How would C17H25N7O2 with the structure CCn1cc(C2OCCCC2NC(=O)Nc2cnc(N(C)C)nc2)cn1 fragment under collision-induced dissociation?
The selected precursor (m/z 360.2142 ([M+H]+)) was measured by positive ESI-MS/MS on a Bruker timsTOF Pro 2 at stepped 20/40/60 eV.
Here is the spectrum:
109.077 | 18; 150.057 | 8; 151.087 | 9; 165.078 | 35; 179.119 | 100; 182.104 | 18; 196.146 | 9; 360.214 | 8
CCS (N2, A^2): 188.1
